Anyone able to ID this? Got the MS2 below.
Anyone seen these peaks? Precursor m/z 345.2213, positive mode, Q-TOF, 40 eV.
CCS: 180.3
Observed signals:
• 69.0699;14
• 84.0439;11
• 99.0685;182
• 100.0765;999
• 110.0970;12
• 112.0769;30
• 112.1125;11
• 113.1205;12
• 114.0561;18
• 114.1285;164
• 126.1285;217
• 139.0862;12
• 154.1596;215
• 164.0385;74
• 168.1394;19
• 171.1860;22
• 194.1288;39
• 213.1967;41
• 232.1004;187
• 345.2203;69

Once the [M+H]+ adduct is accounted for, M = 345.2213 - 1.0073 = 344.2140 Da.
The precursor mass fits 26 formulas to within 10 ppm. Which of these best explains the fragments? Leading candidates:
C15H26F2N6O +1.2 ppm, 91%
C17H32N2O3S +1.9 ppm, 100%
C17H29FN2O4 +8.4 ppm, 97%
C15H31F3N2OS +9.0 ppm, 92%
C13H28N8OS +9.7 ppm, 96%
Note: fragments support C17H32N2O3S best. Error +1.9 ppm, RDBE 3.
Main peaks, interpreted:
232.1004 C10H18NO3S+, loss of C7H15N
164.0385 C5H10NO3S+, loss of C12H23N
154.1596 C10H20N+, loss of C7H13NO3S
126.1285 C8H16N+, loss of C9H17NO3S
114.1285 C7H16N+, loss of C10H17NO3S
100.0765 C5H10NO+, loss of C12H23NO2S
99.0685 C5H9NO+, loss of C12H24NO2S
Substructure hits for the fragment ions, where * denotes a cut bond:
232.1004 *CC(C)NC(=O)CS(=O)(=O)C1CCCC1
164.0385 *CC(C)NC(=O)CS(*)(=O)=O
154.1596 *C(C)CN1CC(C)CC(C)C1
126.1285 *CN1CC(C)CC(C)C1
The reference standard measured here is 2-(cyclopentanesulfonyl)-N-[1-(3,5-dimethylpiperidin-1-yl)propan-2-yl]acetamide, C17H32N2O3S, CC1CC(C)CN(CC(C)NC(=O)CS(=O)(=O)C2CCCC2)C1.
